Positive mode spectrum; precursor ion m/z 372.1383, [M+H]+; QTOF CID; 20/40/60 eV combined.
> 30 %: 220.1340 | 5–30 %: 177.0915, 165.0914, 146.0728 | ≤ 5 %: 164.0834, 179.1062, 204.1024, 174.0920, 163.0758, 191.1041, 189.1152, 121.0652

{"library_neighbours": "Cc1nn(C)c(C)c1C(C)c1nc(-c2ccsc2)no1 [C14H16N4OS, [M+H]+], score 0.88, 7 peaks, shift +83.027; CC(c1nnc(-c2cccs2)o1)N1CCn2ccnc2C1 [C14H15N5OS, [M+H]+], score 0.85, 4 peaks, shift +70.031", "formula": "C19H21N3O3S", "fragments": "220.1340 C13H18NO2+; 177.0915 C11H13O2+; 165.0914 C10H13O2+", "smiles": "COc1cc2c(cc1OC)CN(C(C)c1nc(-c3cccs3)no1)CC2"}
